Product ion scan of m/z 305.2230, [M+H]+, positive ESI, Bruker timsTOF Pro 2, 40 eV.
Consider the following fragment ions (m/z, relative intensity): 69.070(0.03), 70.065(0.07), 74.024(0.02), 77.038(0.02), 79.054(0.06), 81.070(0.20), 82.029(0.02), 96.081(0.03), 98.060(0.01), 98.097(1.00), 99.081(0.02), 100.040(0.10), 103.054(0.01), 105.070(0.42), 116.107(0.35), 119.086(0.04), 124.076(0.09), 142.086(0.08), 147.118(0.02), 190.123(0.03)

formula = C18H28N2O2
smiles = C(NC(=O)N1CCC(O)CC1C)C(C)(C)c1cccc(C)c1
name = (2S,4S)-4-hydroxy-2-methyl-N-[2-methyl-2-(3-methylphenyl)propyl]piperidine-1-carboxamide
